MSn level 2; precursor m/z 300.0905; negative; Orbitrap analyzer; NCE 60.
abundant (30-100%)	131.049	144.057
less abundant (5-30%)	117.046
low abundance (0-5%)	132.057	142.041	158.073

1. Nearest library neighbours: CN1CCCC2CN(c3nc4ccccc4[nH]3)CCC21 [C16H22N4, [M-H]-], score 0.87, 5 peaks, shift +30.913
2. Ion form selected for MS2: [M-H]-
3. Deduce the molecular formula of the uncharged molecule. C16H16ClN3O
4. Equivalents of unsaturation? 10
5. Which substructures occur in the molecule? alcohol, benzene ring, imidazole, aryl chloride
6. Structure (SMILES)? c1cccc2c1nc(NCCO)n2Cc1cccc(Cl)c1
